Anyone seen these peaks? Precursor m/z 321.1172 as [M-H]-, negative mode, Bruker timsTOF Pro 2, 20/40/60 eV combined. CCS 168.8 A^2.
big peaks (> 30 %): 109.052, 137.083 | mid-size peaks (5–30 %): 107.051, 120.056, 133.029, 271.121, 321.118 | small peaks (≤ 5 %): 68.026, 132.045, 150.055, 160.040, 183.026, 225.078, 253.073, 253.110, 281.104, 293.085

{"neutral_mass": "322.1241", "candidate_formulas": "C8H16F2N10S (-1.1 ppm), C15H16F2N4O2 (+1.1 ppm), C10H16F6N4O (+5.1 ppm), C21H14N4 (+8.2 ppm), C8H21F2N4O5P (+8.4 ppm); 52 CHNOPSFCl formulas within 10 ppm", "formula": "C15H16F2N4O2", "fragments": "271.121 C14H15N4O2-; 137.083 C6H9N4-; 120.056 C6H6N3-; 109.052 C4H5N4-; 107.051 C7H7O-", "smiles": "O=C(Cc1ccccc1OC(F)F)NC1(c2nnc[nH]2)CCC1"}
